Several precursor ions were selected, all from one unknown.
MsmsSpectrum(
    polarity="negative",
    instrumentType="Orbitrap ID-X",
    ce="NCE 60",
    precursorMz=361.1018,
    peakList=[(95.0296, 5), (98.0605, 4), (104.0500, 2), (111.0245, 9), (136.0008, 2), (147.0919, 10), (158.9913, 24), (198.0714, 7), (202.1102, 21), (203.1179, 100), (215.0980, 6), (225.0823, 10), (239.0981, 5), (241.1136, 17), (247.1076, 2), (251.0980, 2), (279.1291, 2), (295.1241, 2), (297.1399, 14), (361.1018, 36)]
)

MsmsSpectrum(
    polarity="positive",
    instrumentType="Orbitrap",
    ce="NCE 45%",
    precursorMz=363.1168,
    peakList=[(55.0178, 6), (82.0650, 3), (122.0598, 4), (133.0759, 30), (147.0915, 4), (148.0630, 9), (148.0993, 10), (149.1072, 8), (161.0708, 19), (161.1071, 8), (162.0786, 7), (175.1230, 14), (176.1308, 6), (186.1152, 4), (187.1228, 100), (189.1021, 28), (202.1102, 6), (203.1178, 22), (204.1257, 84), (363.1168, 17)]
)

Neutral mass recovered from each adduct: 362.1091 from 361.1018 as [M-H]-, 362.1095 from 363.1168 as [M+H]+.
1. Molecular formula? C18H19FN2O3S
2. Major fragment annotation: from the [M-H]- precursor, 203.1179 C12H15N2O-; 202.1102 C12H14N2O-; 147.0919 C9H11N2-; 98.0605 C5H8NO-; 95.0296 C6H4F-
3. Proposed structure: Cc1ccc(NS(=O)(=O)c2ccc(F)cc2)cc1N1CCCCC1=O
